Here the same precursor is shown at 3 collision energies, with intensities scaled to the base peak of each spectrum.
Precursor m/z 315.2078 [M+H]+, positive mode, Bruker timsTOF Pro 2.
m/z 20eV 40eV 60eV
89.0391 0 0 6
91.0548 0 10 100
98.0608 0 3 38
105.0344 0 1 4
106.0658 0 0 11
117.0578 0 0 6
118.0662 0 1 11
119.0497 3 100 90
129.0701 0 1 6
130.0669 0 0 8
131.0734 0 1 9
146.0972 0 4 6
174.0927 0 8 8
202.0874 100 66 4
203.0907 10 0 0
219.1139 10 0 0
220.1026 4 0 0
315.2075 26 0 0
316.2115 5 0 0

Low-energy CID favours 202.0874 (C12H12NO2+), whereas high-energy CID favours 91.0548 (C7H7+).
{"fragments": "219.1139 C12H15N2O2+; 202.0874 C12H12NO2+; 119.0497 C8H7O+; 118.0662 C8H8N+; 106.0658 C7H8N+; 98.0608 C5H8NO+; 91.0548 C7H7+", "formula": "C19H26N2O2", "smiles": "CCCC1(CNC(=O)c2cccc(CN3CCCC3=O)c2)CC1", "name": "3-[(2-oxopyrrolidin-1-yl)methyl]-N-[(1-propylcyclopropyl)methyl]benzamide"}
